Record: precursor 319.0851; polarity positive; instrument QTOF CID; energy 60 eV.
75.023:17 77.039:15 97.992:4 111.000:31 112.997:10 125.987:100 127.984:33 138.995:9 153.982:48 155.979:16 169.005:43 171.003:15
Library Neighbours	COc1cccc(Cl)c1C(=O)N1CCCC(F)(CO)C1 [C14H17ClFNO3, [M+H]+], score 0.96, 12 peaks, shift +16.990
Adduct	[M+H]+
Candidate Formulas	C16H15ClN2O3 (+2.2 ppm), C14H11FN4O4 (+4.4 ppm), C12H19ClF3O2P (+4.7 ppm), C9H11F5N4O3 (+8.5 ppm); 77 CHNOPSFCl formulas within 10 ppm
Formula	C16H15ClN2O3
Fragments	169.005 C8H6ClO2+; 153.982 C7H3ClO2+; 125.987 C6H3ClO+
Smiles	COc1cccc(Cl)c1C(=O)N1CC(C)Oc2ncccc21
